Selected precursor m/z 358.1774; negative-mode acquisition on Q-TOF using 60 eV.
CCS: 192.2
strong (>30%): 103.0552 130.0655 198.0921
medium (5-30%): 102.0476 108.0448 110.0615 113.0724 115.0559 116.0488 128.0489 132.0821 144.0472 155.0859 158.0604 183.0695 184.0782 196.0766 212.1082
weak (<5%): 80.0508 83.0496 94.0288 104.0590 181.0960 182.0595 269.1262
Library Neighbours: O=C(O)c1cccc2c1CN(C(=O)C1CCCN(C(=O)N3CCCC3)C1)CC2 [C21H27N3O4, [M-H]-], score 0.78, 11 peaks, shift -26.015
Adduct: [M-H]-
Formula: C19H25N3O4
Fragments: 198.0921 C13H12NO-; 183.0695 C12H9NO-; 130.0655 C9H8N-; 110.0615 C6H8NO-; 103.0552 C8H7-
Smiles: CN(C)C(=O)N1CCC(C(=O)N2CCc3cccc(C(=O)O)c3C2)CC1
Name: 2-[1-(dimethylcarbamoyl)piperidine-4-carbonyl]-1,2,3,4-tetrahydroisoquinoline-8-carboxylic acid
